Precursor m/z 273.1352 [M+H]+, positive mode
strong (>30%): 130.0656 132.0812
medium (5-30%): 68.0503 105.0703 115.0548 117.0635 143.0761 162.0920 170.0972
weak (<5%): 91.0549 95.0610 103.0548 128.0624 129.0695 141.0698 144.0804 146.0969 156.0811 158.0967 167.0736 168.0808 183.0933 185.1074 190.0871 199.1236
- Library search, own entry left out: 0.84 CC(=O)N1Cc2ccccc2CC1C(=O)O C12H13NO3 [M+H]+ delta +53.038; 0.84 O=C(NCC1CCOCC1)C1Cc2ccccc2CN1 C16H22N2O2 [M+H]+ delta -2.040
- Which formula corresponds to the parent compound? C14H16N4O2
- Can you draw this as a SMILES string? Cn1cc(CN2Cc3ccccc3CC2C(=O)O)nn1
- Instrument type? Bruker timsTOF Pro 2
- Collision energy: 40 eV
- CCS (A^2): 161.8
